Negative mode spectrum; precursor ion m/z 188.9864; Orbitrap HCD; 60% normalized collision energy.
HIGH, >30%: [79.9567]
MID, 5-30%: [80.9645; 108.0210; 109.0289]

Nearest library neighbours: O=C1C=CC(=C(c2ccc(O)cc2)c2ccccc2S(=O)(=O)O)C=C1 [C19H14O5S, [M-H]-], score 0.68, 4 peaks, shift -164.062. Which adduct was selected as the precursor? [M-H]-. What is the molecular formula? C6H6O5S. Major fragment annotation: 109.0289 C6H5O2-; 108.0210 C6H4O2-; 80.9645 HO3S-; 79.9567 O3S-. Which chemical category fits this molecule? Benzenesulfonic acids and derivatives. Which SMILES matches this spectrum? c1c(O)ccc(O)c1S(=O)(=O)O. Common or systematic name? 2,5-Dihydroxybenzenesulfonic Acid.
